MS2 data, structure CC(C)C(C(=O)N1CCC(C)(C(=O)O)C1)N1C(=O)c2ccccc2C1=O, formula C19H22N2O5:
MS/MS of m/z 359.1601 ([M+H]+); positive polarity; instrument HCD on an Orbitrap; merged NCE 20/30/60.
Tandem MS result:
(202.086;1.00);(148.039;0.37);(160.039;0.36);(130.029;0.34);(359.160;0.11);(55.054;0.09);(130.086;0.06);(84.080;0.03)
